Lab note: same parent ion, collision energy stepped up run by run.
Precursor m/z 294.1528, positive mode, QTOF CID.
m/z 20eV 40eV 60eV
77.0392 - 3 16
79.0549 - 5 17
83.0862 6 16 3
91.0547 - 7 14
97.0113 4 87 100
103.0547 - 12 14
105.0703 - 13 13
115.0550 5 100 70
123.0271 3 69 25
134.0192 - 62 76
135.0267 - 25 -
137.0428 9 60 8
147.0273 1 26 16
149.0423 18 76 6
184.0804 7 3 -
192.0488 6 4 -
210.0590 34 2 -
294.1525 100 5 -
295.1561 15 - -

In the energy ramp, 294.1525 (C16H24NO2S+) starts as the base peak and 97.0113 (C5H5S+) ends as it.
Q: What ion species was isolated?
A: [M+H]+
Q: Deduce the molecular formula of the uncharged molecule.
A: C16H23NO2S
Q: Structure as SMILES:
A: CC(C)(C(=O)N1CC(CO)C(c2ccsc2)C1)C1CC1
Q: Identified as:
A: 2-cyclopropyl-1-[(3S,4R)-3-(hydroxymethyl)-4-(thiophen-3-yl)pyrrolidin-1-yl]-2-methylpropan-1-one
